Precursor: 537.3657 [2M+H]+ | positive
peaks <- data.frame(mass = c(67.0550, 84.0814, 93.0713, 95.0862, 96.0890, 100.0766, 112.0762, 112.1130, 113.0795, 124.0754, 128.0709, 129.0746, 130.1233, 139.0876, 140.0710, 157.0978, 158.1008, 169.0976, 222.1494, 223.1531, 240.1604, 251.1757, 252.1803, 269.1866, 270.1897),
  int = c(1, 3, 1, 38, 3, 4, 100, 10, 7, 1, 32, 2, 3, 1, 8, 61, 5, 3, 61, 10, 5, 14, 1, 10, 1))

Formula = C14H24N2O3
Fragments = 269.1866 C14H25N2O3+, 251.1757 C14H23N2O2+, 222.1494 C13H20NO2+, 157.0978 C7H13N2O2+, 128.0709 C6H10NO2+, 112.1130 C7H14N+, 112.0762 C6H10NO+, 95.0862 C7H11+
Smiles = CC1(C(=O)NCC2(CO)CCCC2)CCC(=O)NC1
Instrument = Bruker timsTOF Pro 2
Collision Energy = 60 eV
Ccs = 230.9
